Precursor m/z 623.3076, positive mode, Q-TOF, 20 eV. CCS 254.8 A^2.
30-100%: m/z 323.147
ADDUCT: [2M+Na]+
FORMULA: C16H20N4O2
